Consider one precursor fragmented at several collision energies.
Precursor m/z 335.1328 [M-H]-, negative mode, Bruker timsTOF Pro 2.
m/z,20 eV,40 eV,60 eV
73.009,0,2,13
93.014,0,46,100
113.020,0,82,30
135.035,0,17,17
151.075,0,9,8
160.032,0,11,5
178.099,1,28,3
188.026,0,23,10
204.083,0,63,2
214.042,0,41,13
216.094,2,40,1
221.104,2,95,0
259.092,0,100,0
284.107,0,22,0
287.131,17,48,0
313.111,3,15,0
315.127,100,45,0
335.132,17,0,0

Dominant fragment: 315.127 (C16H16FN4O2-) at low energy, 93.014 (C6H2F-) at high energy.
Formula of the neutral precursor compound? C16H18F2N4O2
Propose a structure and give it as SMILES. COCc1n[nH]c(C2CCCCN2C(=O)c2cc(F)ccc2F)n1
